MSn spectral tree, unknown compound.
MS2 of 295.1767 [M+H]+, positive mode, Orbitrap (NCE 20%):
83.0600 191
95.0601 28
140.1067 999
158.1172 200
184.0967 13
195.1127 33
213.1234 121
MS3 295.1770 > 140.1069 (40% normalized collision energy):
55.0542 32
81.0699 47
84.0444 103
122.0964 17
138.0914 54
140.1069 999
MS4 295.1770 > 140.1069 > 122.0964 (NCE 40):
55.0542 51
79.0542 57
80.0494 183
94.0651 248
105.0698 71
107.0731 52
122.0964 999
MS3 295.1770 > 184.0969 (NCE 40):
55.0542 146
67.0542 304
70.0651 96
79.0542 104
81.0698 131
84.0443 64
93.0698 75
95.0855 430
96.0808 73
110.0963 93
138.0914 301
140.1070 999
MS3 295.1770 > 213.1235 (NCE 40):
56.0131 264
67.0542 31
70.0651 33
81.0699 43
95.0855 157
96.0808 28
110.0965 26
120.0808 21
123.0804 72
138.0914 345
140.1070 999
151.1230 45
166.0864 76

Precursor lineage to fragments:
C14H23N4O3+ -(C6H9N3O2)-> C8H14NO+ -(H2O)-> C8H12N+
C14H23N4O3+ -(C5H9N3)-> C9H14NO3+
C14H23N4O3+ -(C4H6N2)-> C10H17N2O3+
formula	C14H22N4O3
smiles	Cc1[nH]ncc1CNC(=O)N1CCCCC1CCC(=O)O
